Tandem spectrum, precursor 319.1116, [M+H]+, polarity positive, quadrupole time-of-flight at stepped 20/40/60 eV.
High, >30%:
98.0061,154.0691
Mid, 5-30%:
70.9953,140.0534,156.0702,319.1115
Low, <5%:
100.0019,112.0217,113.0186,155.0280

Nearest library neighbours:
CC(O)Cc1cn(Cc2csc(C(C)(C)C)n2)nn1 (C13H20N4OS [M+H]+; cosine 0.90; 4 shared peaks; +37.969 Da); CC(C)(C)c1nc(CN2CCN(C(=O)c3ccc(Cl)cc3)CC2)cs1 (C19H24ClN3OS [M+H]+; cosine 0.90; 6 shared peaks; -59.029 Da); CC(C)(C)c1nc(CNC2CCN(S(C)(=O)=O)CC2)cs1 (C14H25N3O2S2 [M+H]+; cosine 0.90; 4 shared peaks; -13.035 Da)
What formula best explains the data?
C16H18N2O3S
Assign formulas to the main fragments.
154.0691 C8H12NS+, 140.0534 C7H10NS+, 98.0061 C4H4NS+
Write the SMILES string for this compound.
CC(C)(C)c1nc(COc2cccc3c2NC(=O)CO3)cs1
